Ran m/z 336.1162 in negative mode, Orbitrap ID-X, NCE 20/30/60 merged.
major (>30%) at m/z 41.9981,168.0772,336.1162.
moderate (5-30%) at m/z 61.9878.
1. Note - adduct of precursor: [M-H]-
2. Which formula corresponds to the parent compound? C16H17F2N3O3
3. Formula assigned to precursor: C16H16F2N3O3-
4. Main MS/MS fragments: 168.0772 C7H10N3O2-; 41.9981 CNO-
5. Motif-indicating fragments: 41.9981 = cyanate
6. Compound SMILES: O=C(CCc1cccc(F)c1F)N1CCCC(c2n[nH]c(=O)o2)C1
